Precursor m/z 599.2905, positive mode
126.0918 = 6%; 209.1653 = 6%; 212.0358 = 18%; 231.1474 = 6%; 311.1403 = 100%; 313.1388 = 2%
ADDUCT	[2M+Na]+
NEUTRAL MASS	288.1508
FORMULA	C13H24N2O3S
PRECURSOR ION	C26H48N4NaO6S2+
FRAGMENTS	231.1474 C12H20N2NaO+; 212.0358 C7H11NNaO3S+; 209.1653 C12H21N2O+; 126.0918 C7H12NO+
SMILES	CCC1CCN(C(=O)NCC2(CS(C)(=O)=O)CC2)C1
INSTRUMENT	Bruker timsTOF Pro 2
COLLISION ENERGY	60 eV
CCS	244.2
